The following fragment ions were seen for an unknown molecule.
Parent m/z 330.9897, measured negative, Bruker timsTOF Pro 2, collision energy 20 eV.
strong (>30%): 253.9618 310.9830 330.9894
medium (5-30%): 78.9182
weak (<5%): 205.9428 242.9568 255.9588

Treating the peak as [M-H]- leaves a neutral of 330.9897 + 1.0073 = 331.9970 Da.
Allowing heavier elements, C12H11BrF2N2O2 fits at -0.7 ppm (RDBE 7).
Diagnostic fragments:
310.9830 C12H9BrFN2O2-, loss of hydrogen fluoride (FH)
253.9618 C10H6BrFNO-, loss of C2H4FNO
205.9428 C6H3BrF2N-, loss of C6H7NO2
78.9182 Br-, loss of C12H10F2N2O2; bromide
Cleavage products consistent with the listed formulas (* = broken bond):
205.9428 *Nc1cc(Br)c(F)cc1F
Answer: C12H11BrF2N2O2, CNC(=O)C1(C(=O)Nc2cc(Br)c(F)cc2F)CC1
